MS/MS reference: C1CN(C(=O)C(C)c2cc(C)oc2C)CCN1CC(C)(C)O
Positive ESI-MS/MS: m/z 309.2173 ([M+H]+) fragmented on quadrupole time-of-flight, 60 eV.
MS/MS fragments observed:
n M/Z I(rel)
1 123.0807 100
2 89.0390 27
3 95.0858 22
4 81.0703 15
5 79.0546 14
6 117.0334 14
7 95.0494 12
8 77.0390 12
9 67.0545 10
10 105.0336 9
11 93.0701 7
12 105.0703 6
13 98.0970 6
14 112.1123 5
15 85.0762 5
16 141.1389 4
